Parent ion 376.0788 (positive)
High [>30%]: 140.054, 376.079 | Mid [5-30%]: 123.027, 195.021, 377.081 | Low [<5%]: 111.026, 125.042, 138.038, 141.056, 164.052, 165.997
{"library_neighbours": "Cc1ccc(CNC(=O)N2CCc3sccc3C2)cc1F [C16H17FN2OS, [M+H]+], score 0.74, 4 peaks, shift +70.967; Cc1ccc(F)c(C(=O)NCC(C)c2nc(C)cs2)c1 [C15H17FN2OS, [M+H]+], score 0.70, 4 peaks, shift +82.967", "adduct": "[M+H]+", "formula": "C17H17N3O3S2", "groups": "amide, nitrile, sulfonamide, benzene ring, thiophene", "smiles": "N#Cc1ccc(S(=O)(=O)NCCC(=O)N2CCc3sccc3C2)cc1", "instrument": "Bruker timsTOF Pro 2", "collision_energy": "20 eV", "ccs": "191.8"}
